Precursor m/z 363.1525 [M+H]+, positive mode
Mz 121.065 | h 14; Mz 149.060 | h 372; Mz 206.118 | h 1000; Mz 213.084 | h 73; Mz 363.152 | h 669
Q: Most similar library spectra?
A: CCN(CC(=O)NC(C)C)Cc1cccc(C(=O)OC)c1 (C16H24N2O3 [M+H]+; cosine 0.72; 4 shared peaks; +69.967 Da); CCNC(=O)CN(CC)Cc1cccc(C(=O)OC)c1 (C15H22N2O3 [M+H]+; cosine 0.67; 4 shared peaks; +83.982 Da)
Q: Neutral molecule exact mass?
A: 362.1442
Q: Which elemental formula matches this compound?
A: C19H20F2N2O3
Q: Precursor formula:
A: C19H21F2N2O3+
Q: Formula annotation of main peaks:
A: 213.084 C10H11F2N2O+, 206.118 C12H16NO2+, 149.060 C9H9O2+
Q: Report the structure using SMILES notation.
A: c1cc(C(=O)OC)ccc1CN(CC)CC(=O)Nc1c(F)cccc1F
Q: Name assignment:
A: methyl 4-[({[(2,6-difluorophenyl)carbamoyl]methyl}(ethyl)amino)methyl]benzoate
Q: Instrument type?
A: Bruker timsTOF Pro 2
Q: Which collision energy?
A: 20 eV
Q: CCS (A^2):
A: 185.1
